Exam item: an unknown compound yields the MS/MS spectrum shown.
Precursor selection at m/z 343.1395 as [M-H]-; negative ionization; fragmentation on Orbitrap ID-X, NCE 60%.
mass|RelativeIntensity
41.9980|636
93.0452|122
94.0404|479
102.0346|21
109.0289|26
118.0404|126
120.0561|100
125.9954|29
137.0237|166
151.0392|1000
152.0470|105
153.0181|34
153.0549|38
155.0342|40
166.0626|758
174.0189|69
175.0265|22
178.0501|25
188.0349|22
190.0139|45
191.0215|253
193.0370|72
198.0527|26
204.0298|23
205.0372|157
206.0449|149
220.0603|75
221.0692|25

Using [M-H]-, the arithmetic 343.1395 + 1.0073 gives 344.1468 Da for M.
Of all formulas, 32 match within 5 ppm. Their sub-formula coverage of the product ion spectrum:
C12H21ClN8O2 -2.4 ppm, 98%
C15H22F2N4OS -4.2 ppm, 99%
C17H20N4O4 -4.9 ppm, 99%
Rather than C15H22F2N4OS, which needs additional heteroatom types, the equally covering C17H20N4O4 is selected (-4.9 ppm, RDBE 10).
Fragment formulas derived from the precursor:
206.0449 C10H8NO4-, loss of C7H11N3
151.0392 C8H7O3-, loss of C9H12N4O
120.0561 C6H6N3-, loss of C11H13NO4
118.0404 C6H4N3-, loss of C11H15NO4
94.0404 C4H4N3-, loss of C13H15NO4
93.0452 C5H5N2-, loss of C12H14N2O4
41.9980 CNO-, loss of C16H19N3O3; cyanate
Result: 3,4,5-trimethoxy-N-[1-(pyrazin-2-yl)azetidin-3-yl]benzamide | C17H20N4O4 | COc1cc(C(=O)NC2CN(c3cnccn3)C2)cc(OC)c1OC
